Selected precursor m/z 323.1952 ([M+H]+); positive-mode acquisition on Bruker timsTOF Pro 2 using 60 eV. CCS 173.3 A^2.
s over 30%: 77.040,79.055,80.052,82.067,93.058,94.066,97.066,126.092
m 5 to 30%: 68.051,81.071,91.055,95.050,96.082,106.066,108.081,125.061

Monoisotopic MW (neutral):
322.1868
Formula:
C15H25F3N2O2
Major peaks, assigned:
126.092 C7H12NO+; 125.061 C7H9O2+; 108.081 C7H10N+; 97.066 C6H9O+; 96.082 C6H10N+; 82.067 C5H8N+; 81.071 C6H9+; 68.051 C4H6N+
What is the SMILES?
CCC(CC)(CNC(=O)C12CNCC1CCOC2)C(F)(F)F
Annotated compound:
rac-(3aR,7aR)-N-[2-ethyl-2-(trifluoromethyl)butyl]-octahydropyrano[3,4-c]pyrrole-3a-carboxamide
